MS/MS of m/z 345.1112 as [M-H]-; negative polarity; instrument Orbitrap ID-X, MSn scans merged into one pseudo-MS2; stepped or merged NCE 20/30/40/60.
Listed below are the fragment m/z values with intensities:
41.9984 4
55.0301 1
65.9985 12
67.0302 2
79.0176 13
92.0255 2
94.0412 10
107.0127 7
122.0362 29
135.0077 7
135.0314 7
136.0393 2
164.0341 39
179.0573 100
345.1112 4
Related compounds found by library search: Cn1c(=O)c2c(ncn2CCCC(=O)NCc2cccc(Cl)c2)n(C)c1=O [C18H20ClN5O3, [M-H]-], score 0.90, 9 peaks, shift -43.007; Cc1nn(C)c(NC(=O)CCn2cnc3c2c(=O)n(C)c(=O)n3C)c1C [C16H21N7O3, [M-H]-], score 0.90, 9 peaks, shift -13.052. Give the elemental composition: C15H15FN6O3. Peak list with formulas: 179.0573 C7H7N4O2-, 164.0341 C6H4N4O2-, 135.0314 C5H3N4O-, 41.9984 CNO-. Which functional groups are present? amide, pyridine, imidazole, pyrimidine, aryl fluoride. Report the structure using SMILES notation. Cn1c(=O)c2c(ncn2CCC(=O)Nc2ccncc2F)n(C)c1=O.
